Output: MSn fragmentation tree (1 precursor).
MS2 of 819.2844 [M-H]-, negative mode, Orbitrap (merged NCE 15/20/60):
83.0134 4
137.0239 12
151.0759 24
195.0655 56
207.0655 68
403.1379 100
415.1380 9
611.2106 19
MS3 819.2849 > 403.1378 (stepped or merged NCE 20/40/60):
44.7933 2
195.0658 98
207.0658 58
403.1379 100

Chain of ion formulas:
C43H47O16- -(C22H24O8)-> C21H23O8-
FORMULA	C43H48O16
CLASS	Diphenylmethanes
SMILES	C(CC)C(=O)c1c(O)c(CC2=C(O)C(C)(C)C(=O)C(C(C)=O)=C2O)c(O)c(Cc2c(O)c(CC3=C(O)C(C)(C)C(=O)C(C(C)=O)=C3O)c(O)c(C(=O)CCC)c2O)c1O
NAME	Dryocrassin ABBA
